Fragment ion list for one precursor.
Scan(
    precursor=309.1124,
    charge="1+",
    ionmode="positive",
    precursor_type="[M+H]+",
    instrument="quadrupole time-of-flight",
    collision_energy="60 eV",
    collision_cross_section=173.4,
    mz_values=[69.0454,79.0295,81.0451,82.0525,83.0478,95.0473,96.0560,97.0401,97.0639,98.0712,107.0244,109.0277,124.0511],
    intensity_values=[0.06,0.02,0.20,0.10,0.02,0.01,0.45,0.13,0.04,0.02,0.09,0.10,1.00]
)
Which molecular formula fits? C14H17ClN4O2
Assigned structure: O=C(NCC(C)Oc1ccccc1Cl)Nc1cnn(C)c1
